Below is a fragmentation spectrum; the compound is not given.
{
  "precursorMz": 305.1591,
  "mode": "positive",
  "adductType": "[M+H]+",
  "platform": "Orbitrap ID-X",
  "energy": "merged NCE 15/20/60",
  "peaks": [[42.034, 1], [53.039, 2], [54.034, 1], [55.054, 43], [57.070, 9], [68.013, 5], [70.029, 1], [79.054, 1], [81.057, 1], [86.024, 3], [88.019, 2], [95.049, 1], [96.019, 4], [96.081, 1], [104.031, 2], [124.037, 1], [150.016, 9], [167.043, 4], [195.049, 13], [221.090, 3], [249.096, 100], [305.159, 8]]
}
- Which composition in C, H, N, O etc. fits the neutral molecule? C13H19F3N4O
- Molecular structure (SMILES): CC(C)(C)n1cc(C(=O)N(CC(F)(F)F)C2CCC2)nn1
- Proper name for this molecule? 1-tert-butyl-N-cyclobutyl-N-(2,2,2-trifluoroethyl)-1H-1,2,3-triazole-4-carboxamide
